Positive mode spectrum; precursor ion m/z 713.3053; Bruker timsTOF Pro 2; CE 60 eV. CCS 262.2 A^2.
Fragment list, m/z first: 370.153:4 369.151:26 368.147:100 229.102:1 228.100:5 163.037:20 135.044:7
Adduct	[2M+Na]+
Formula	C19H23NO5
Smiles	N(Cc1ccc2c(c1)OCO2)(CC1CC1)C(=O)C1CCC(C(=O)O)C1
